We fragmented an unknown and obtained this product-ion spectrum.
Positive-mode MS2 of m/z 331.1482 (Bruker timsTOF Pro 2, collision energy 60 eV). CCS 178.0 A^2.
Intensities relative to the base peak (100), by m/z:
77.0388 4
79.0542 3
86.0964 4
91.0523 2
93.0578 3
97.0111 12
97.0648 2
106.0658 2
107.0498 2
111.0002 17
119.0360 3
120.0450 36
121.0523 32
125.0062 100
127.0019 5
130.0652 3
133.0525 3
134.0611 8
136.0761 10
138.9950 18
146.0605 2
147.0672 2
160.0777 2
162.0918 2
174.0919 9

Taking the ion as [M+H]+, the neutral mass is 331.1482 - 1.0073 = 330.1409 Da.
formula_candidates=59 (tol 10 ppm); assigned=C18H22N2O2S; error=+2.2 ppm; rdbe=9
Explaining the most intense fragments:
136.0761 C8H10NO+, loss of C10H13NOS
125.0062 C6H5OS+, loss of C12H18N2O
121.0523 C7H7NO+, loss of C11H16NOS
120.0450 C7H6NO+, loss of C11H17NOS
97.0111 C5H5S+, loss of C13H18N2O2
These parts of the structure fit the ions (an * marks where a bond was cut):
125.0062 *C(=O)c1ccc(C)s1
121.0523 *N(*)c1ccccc1OC
120.0450 *N(*)c1ccccc1OC
97.0111 *c1ccc(C)s1
Match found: C18H22N2O2S / COc1ccccc1N1CCC(NC(=O)c2ccc(C)s2)CC1
